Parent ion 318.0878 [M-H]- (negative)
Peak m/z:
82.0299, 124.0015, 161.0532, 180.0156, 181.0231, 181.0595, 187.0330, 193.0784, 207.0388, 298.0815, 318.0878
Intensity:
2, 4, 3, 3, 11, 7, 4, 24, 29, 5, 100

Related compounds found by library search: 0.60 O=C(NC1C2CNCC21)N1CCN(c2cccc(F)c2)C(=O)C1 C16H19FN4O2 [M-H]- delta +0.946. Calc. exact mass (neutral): 319.0944. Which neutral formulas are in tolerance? C12H14N7O2P (+1.3 ppm), C13H13F4N3O2 (+2.2 ppm), C11H19ClN5O2P (-4.4 ppm); 33 CHNOPSFCl formulas within 5 ppm. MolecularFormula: C13H13F4N3O2. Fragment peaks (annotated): 298.0815 C13H11F3N3O2-, 207.0388 C7H6F3N2O2-, 193.0784 C10H10FN2O-, 181.0595 C6H8F3N2O-, 181.0231 C5H4F3N2O2-. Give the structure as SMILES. O=C(CN1CCN(c2ccc(F)cc2)C1=O)NCC(F)(F)F. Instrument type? Orbitrap ID-X. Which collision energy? NCE 20%.
